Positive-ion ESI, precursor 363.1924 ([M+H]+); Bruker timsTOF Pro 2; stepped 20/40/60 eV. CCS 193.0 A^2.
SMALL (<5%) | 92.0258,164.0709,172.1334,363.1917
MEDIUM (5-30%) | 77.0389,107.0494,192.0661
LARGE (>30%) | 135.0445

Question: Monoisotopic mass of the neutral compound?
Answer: 362.1842
Question: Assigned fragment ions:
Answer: 192.0661 C10H10NO3+; 135.0445 C8H7O2+; 107.0494 C7H7O+; 92.0258 C6H4O+; 77.0389 C6H5+
Question: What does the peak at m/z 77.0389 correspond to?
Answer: C6H5+
Question: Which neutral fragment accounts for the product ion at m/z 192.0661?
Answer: C9H17NO2
Question: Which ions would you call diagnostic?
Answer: 135.0445 = methylenedioxybenzyl or methoxybenzoyl, 77.0389 = phenyl
Question: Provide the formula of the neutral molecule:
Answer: C19H26N2O5
Question: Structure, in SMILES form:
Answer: c1cc(OC)ccc1C(=O)NCC(=O)OCC(=O)NC1CCCCC1C
